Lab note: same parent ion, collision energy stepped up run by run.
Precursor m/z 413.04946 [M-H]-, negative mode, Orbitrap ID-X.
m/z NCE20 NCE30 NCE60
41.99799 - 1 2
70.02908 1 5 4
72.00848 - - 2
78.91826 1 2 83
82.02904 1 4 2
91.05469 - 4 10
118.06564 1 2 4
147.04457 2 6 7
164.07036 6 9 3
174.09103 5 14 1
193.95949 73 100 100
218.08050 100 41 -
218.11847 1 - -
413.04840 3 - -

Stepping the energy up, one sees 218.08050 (C12H12NO3-) lose its lead to 193.95949 (C8H5BrN-).
FORMULA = C20H19BrN2O3
CLASS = Carboxylic acids and derivatives / Amino acids, peptides, and analogues
SMILES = O=C(CCn1ccc2ccc(Br)cc21)NC(Cc1ccccc1)C(=O)O
